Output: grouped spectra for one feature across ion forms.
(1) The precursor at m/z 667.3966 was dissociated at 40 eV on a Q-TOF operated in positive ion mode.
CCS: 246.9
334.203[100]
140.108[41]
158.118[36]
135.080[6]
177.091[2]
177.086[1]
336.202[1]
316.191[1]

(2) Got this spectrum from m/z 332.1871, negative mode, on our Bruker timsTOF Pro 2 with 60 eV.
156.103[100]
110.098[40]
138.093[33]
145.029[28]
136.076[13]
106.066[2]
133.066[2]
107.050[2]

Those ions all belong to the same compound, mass 333.1947 from 667.3966 as [2M+H]+, 333.1944 from 332.1871 as [M-H]-.
{"formula": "C19H27NO4", "fragments": "from the [M-H]- precursor, 156.103 C8H14NO2-; 138.093 C8H12NO-; 136.076 C8H10NO-; 110.098 C7H12N-", "smiles": "C(CC1CCCCN1C(=O)CC(C)c1cccc(OC)c1)C(=O)O"}
